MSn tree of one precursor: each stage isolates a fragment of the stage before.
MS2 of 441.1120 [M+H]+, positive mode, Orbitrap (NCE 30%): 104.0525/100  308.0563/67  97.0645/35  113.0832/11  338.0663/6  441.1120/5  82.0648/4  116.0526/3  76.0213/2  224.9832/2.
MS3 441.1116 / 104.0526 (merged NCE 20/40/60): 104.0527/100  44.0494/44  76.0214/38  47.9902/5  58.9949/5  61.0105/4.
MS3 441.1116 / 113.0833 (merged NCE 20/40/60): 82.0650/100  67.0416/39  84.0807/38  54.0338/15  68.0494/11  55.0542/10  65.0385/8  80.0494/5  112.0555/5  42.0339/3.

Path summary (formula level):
C17H24F3N2O4S2+, minus C13H14F3NO4S gives C4H10NS+
C17H24F3N2O4S2+, minus C11H13F3NO3S2 gives C6H11NO+
{"formula": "C17H23F3N2O4S2", "smiles": "O=S(=O)(NCC1(N2CCSCC2)CCOCC1)c1ccccc1OC(F)(F)F"}
